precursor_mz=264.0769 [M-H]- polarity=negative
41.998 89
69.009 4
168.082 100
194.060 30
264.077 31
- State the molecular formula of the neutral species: C15H11N3O2
- Precursor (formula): C15H10N3O2-
- Annotated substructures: amide, nitrile, benzene ring
- Structure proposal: N#CC(=NO)C(=O)Nc1ccc(-c2ccccc2)cc1
- Name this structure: DHODH-IN-11
- Instrument: Orbitrap ID-X
- Collision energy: stepped or merged NCE 20/30/60
